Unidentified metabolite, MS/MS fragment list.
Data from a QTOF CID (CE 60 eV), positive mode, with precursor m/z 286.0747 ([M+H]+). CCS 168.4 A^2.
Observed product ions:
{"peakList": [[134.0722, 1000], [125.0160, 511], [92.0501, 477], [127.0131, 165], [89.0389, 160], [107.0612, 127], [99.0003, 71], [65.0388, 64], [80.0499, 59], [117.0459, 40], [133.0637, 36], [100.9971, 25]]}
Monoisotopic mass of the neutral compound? 285.0669. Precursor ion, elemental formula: C15H13ClN3O+. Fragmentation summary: 134.0722 C7H8N3+, 125.0160 C7H6Cl+, 89.0389 C7H5+. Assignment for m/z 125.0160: C7H6Cl+. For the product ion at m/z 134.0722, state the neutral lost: C8H5ClO. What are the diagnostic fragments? 125.0160 = chlorobenzyl. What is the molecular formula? C15H12ClN3O. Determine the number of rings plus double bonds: 11. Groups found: amide, benzene ring, imidazole, aryl chloride. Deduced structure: O=C(Cc1ccc(Cl)cc1)Nc1nc2ccccc2[nH]1.
